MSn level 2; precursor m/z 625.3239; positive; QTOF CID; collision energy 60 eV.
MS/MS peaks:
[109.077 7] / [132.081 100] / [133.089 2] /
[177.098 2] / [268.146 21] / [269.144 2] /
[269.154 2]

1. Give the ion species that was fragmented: [2M+H]+
2. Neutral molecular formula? C17H20N4O2
3. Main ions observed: 268.146 C16H18N3O+, 132.081 C9H10N+, 109.077 C6H9N2+
4. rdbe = 10
5. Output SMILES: Cc1n[nH]c(C)c1CC(=O)N1CCc2ccccc2C1C(N)=O
